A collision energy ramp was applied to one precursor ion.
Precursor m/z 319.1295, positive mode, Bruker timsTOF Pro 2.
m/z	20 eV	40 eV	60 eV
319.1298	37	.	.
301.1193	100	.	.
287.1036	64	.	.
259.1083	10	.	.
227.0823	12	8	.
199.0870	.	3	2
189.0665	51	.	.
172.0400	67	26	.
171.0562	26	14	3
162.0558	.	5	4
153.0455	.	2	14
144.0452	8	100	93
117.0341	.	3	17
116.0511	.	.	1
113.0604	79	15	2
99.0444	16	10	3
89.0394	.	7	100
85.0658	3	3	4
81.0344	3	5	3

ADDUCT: [M+H]+
FRAGMENTS: 301.1193 C16H17N2O4+; 287.1036 C15H15N2O4+; 259.1083 C14H15N2O3+; 227.0823 C13H11N2O2+; 189.0665 C10H9N2O2+; 172.0400 C10H6NO2+; 171.0562 C10H7N2O+; 153.0455 C10H5N2+
FORMULA: C16H18N2O5
SMILES: COCC(C)(CC(=O)O)NC(=O)c1cc2ccccc2c(=O)[nH]1
